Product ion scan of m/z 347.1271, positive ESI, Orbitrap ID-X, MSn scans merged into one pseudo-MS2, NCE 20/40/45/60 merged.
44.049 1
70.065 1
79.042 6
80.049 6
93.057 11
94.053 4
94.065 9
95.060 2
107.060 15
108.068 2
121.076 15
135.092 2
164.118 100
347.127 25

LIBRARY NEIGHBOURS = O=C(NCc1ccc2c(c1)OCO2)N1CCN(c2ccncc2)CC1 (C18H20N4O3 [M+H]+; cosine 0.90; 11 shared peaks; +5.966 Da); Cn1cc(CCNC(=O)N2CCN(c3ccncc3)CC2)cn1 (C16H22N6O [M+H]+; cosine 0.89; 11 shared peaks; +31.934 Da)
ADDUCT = [M+H]+
FORMULA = C17H19ClN4O2
GROUPS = methoxy, urea, benzene ring, pyridine, piperazine, aryl chloride
SMILES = COc1cc(NC(=O)N2CCN(c3ccncc3)CC2)ccc1Cl
